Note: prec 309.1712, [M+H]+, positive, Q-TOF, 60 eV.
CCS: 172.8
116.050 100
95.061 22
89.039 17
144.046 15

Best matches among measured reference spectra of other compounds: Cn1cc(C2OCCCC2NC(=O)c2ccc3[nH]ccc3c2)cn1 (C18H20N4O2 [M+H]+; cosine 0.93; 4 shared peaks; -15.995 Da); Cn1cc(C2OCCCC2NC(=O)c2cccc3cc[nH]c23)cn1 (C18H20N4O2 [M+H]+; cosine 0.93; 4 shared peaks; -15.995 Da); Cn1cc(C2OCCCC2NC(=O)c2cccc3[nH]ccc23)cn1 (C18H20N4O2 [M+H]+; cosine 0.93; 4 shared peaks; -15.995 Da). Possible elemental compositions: C18H20N4O (+0.7 ppm), C8H18F2N10O (+2.0 ppm), C16H25N2O2P (-4.7 ppm), C12H25ClN4O3 (+7.8 ppm); 23 CHNOPSFCl formulas within 10 ppm. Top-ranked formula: C18H20N4O. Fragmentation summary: 144.046 C9H6NO+; 116.050 C8H6N+; 95.061 C5H7N2+. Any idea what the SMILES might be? Cn1cc(CC2CCN(C(=O)c3cccc4[nH]ccc34)C2)cn1.
